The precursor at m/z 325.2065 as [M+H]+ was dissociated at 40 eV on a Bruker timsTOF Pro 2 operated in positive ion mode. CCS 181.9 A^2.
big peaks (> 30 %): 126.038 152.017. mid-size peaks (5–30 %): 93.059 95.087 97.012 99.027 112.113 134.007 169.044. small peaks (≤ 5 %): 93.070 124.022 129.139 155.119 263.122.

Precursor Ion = C16H29N4OS+
Formula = C16H28N4OS
Groups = primary amine; tertiary amine; urea; thiophene
Name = 1-[(1-aminocyclohexyl)methyl]-3-[2-(dimethylamino)-2-(thiophen-2-yl)ethyl]urea
Smiles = C(NC(=O)NCC1(N)CCCCC1)C(c1cccs1)N(C)C
